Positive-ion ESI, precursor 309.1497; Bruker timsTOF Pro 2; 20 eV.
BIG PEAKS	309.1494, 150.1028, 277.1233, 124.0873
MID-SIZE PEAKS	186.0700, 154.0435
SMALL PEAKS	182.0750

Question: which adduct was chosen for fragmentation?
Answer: [M+H]+
Question: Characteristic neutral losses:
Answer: CH4O (methanol) to 277.1233
Question: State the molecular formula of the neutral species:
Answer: C13H20N6OS
Question: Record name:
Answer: 3-(1-methoxyethyl)-N-(1-{5H,6H,7H,8H-[1,2,4]triazolo[4,3-a]pyridin-3-yl}ethyl)-1,2,4-thiadiazol-5-amine
Question: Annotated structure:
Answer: COC(C)c1nsc(NC(C)c2nnc3n2CCCC3)n1
